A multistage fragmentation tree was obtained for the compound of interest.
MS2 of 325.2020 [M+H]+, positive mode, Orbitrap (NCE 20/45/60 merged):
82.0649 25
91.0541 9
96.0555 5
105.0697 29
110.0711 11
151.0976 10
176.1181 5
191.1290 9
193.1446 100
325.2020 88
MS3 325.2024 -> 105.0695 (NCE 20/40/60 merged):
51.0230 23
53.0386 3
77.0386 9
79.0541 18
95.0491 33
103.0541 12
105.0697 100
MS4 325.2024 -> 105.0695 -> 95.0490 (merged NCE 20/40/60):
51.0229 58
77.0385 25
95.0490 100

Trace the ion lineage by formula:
C19H25N4O+ -(C11H16N4O)-> C8H9+
1. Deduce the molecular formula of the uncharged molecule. C19H24N4O
2. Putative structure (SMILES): O=C(CCc1ccccc1)N1CCC(c2nncn2C2CC2)CC1
